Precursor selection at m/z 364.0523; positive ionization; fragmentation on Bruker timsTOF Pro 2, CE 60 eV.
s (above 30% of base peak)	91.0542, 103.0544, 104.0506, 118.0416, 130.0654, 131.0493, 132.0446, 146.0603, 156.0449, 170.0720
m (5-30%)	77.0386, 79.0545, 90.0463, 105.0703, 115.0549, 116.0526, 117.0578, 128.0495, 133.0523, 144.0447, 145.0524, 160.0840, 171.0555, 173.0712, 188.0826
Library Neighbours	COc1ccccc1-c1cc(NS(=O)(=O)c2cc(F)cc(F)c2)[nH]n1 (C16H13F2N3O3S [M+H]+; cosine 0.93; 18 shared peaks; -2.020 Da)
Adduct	[M+H]+
Neutral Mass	363.0444
Candidate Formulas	C16H14ClN3O3S (+1.6 ppm), C13H12ClF6NO2 (-2.9 ppm), C14H16ClFNO5P (+3.2 ppm), C13H10ClN7O4 (-9.0 ppm); 138 CHNOPSFCl formulas within 10 ppm
Formula	C16H14ClN3O3S
Diagnostic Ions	77.0386 = phenyl
Groups	methoxy; sulfonamide; benzene ring; pyrazole; aryl chloride
Smiles	COc1ccccc1-c1cc(NS(=O)(=O)c2cccc(Cl)c2)[nH]n1
Name	3-chloro-N-[3-(2-methoxyphenyl)-1H-pyrazol-5-yl]benzene-1-sulfonamide
